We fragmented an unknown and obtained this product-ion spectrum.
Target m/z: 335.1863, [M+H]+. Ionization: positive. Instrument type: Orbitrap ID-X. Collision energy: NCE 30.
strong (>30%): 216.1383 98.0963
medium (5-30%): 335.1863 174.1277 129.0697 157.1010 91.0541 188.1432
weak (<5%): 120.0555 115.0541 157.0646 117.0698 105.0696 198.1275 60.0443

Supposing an [M+H]+ ion, M works out to 335.1863 - 1.0073 = 334.1790 Da.
Neutral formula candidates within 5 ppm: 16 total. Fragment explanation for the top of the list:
C10H20F2N10O +0.2 ppm, 94%
C20H22N4O -1.0 ppm, 100%
C17H23FN4O2 -4.4 ppm, 100%
Coverage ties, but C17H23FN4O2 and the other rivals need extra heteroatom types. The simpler C20H22N4O is right (-1.0 ppm; RDBE 12).
Candidate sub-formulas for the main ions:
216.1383 C14H18NO+, loss of C6H5N3
188.1432 C13H18N+, loss of C7H5N3O
174.1277 C12H16N+, loss of C8H7N3O
157.1010 C12H13+, loss of C8H10N4O
129.0697 C10H9+, loss of C10H14N4O
98.0963 C6H12N+, loss of C14H11N3O
91.0541 C7H7+, loss of C13H16N4O; benzyl/tropylium
Solution: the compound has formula C20H22N4O and SMILES O=C(Cn1nnc2ccccc21)N1CCCCCC1c1ccccc1.
